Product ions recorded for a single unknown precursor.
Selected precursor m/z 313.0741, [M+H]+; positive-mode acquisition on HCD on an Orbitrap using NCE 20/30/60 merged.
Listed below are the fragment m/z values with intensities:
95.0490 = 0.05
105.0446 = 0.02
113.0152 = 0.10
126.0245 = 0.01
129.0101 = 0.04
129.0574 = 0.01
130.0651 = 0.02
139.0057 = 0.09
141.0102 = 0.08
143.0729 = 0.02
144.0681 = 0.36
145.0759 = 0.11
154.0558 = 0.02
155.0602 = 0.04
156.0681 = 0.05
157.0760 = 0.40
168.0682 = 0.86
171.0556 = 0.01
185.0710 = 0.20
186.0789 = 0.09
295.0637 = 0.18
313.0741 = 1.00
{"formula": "C17H13ClN2O2", "smiles": "O=C(COc1ccc(Cl)cc1)Nc1cccc2cccnc12"}
